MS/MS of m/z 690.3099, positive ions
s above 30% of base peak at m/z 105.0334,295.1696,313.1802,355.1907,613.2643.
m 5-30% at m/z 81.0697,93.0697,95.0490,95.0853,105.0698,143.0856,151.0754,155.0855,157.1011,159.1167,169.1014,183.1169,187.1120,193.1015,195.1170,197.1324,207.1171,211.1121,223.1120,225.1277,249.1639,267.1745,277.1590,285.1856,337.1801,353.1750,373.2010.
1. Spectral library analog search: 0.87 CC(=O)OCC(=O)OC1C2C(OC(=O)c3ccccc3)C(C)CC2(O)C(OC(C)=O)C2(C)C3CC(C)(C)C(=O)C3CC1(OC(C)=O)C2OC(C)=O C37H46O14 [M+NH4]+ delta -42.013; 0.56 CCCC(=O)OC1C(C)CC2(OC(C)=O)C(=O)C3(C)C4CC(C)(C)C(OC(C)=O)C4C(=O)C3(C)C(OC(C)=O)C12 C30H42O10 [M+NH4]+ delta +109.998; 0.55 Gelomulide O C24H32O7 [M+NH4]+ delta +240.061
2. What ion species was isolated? [M+NH4]+
3. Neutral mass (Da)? 672.2782
4. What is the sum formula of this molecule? C35H44O13
5. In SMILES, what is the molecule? CC(=O)OC1C2(O)CC(C)C(OC(=O)c3ccccc3)C2C(OC(=O)CO)C2(OC(C)=O)CC3C(=O)C(C)(C)CC3C1(C)C2OC(C)=O
6. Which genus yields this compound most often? Euphorbia
7. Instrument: Orbitrap ID-X, MSn scans merged into one pseudo-MS2
8. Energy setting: NCE 15/20/40/60 merged
